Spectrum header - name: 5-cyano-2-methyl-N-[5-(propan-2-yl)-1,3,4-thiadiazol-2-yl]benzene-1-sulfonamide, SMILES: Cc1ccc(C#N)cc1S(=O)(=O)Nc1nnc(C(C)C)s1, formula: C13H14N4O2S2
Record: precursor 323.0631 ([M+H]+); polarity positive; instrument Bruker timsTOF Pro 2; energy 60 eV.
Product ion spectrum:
84.069/0.39, 87.027/0.62, 89.040/1.00 C7H5+, 115.020/0.24, 116.050/0.69 C8H6N+, 128.029/0.62 C4H6N3S+, 142.044/0.25 C5H8N3S+, 143.051/0.24
CCS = 175.6
